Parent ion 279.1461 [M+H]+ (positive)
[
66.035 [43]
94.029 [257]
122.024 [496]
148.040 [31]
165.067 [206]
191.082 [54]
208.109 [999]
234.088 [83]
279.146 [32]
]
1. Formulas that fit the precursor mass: C11H23N2O4P (-2.6 ppm), C13H18N4O3 (+3.4 ppm), C13H26O2S2 (+5.0 ppm), C11H15FN8 (-5.6 ppm), C8H18F4N4O2 (+8.0 ppm); 14 CHNOPSFCl formulas within 10 ppm
2. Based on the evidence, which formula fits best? C13H18N4O3
3. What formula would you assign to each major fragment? 208.109 C10H14N3O2+, 122.024 C6H4NO2+, 94.029 C5H4NO+
4. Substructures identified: amide, urea, pyridine, piperazine
5. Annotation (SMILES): CCNC(=O)N1CCN(C(=O)c2cc[nH]c(=O)c2)CC1
6. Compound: N-ethyl-4-(2-oxo-1,2-dihydropyridine-4-carbonyl)piperazine-1-carboxamide
7. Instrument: Bruker timsTOF Pro 2
8. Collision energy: 20/40/60 eV combined
9. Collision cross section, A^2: 164.6
